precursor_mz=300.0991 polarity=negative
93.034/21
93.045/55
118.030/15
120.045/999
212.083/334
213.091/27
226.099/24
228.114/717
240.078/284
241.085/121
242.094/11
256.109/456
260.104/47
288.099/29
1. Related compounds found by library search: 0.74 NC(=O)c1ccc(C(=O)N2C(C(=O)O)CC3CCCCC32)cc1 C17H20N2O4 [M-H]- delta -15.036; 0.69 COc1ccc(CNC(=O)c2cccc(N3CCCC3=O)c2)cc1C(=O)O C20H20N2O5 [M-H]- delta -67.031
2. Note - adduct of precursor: [M-H]-
3. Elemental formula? C15H15N3O4
4. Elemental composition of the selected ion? C15H14N3O4-
5. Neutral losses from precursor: CO2 (carbon dioxide) to 256.109
6. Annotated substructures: carboxylic acid, amide, methoxy, benzene ring, pyrimidine
7. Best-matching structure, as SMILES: COc1ccc(C(NC(=O)c2cc(C)ncn2)C(=O)O)cc1
8. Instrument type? Orbitrap ID-X
9. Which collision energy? NCE 15/20/60 merged
